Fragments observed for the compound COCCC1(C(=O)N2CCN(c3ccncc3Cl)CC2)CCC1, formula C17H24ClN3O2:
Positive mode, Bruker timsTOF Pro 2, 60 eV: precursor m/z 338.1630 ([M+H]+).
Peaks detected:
[
x 79.0543; rel 100; ann C6H7+
x 81.0700; rel 88; ann C6H9+
x 127.0190; rel 67
x 150.0918; rel 64; ann C9H12NO+
x 155.0376; rel 62; ann C7H8ClN2+
x 148.0759; rel 46; ann C9H10NO+
x 77.0388; rel 42; ann C6H5+
x 141.0215; rel 38; ann C6H6ClN2+
x 136.0762; rel 30; ann C8H10NO+
x 106.0653; rel 30; ann C7H8N+
x 82.0655; rel 24; ann C5H8N+
x 94.0652; rel 20; ann C6H8N+
x 137.0832; rel 19
x 139.0056; rel 18; ann C6H4ClN2+
x 107.0731; rel 18; ann C7H9N+
x 81.0334; rel 18; ann C5H5O+
x 122.0605; rel 17; ann C7H8NO+
]
